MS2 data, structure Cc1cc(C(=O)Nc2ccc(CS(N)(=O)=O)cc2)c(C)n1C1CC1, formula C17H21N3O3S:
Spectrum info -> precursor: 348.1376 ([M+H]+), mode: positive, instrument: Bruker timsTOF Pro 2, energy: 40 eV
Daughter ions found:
major (over 30%) | 136.113 [C9H14N+] 162.092 [C10H12NO+]
moderate (5 to 30%) | 94.066 [C6H8N+] 95.073 [C6H9N+]
minor (up to 5%) | 108.081 [C7H10N+] 120.045 [C7H6NO+] 121.053 [C7H7NO+] 121.089 [C8H11N+] 134.097 [C9H12N+] 185.039
